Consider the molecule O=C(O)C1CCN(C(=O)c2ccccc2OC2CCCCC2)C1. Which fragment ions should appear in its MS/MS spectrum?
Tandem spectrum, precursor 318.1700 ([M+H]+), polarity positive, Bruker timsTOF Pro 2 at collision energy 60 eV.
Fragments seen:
SMALL, up to 5% | 70.0656 [C4H8N+]
MEDIUM, 5 to 30% | 93.0340 [C6H5O+], 98.0605 [C5H8NO+], 116.0711 [C5H10NO2+]
LARGE, over 30% | 121.0296 [C7H5O2+]
CCS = 176.6
